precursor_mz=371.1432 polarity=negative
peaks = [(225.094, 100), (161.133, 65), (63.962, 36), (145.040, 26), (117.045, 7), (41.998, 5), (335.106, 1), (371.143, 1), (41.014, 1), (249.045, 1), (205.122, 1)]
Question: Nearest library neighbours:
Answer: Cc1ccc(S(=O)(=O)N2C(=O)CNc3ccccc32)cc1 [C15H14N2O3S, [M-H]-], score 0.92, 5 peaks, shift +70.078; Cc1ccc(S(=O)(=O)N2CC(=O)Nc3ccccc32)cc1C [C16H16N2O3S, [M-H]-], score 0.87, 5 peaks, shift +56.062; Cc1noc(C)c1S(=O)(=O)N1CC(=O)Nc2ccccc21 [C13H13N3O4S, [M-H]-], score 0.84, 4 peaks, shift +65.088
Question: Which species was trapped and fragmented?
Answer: [M-H]-
Question: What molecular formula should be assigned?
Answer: C20H24N2O3S
Question: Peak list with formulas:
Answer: 225.094 C12H17O2S-, 161.133 C12H17-, 63.962 O2S-
Question: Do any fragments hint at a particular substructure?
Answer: 41.998 = cyanate
Question: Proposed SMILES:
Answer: Cc1cc(C(C)(C)C)cc(C)c1S(=O)(=O)N1CC(=O)Nc2ccccc21
Question: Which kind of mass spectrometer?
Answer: Orbitrap ID-X, MSn scans merged into one pseudo-MS2
Question: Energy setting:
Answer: NCE 15/20/40/60 merged
